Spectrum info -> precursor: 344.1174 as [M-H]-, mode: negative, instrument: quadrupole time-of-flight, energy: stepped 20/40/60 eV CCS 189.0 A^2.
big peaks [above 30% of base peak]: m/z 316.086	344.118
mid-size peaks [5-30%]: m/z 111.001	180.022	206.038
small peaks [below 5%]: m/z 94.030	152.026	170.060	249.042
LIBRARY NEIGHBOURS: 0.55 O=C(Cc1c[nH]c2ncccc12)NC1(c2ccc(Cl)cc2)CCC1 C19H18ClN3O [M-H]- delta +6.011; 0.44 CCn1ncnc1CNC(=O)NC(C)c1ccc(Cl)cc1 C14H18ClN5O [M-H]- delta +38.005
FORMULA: C18H20ClN3O2
PRECURSOR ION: C18H19ClN3O2-
GROUPS: amide, benzene ring, aryl chloride
SMILES: O=C(CCc1nc(C2CC2)no1)NC1(c2ccc(Cl)cc2)CCC1
